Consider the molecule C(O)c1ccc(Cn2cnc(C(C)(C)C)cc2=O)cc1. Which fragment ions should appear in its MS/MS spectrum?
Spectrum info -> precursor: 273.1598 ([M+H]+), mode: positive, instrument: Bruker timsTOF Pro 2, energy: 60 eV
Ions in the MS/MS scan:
70.030 / 2
77.039 / 100 "C6H5+"
79.055 / 4 "C6H7+"
81.071 / 5 "C6H9+"
91.055 / 67 "C7H7+"
93.071 / 13 "C7H9+"
95.061 / 2
103.055 / 3 "C8H7+"
109.077 / 7 "C6H9N2+"
110.085 / 4 "C6H10N2+"
123.056 / 15
137.071 / 8 "C7H9N2O+"
138.079 / 18 "C7H10N2O+"
153.103 / 9 "C8H13N2O+"
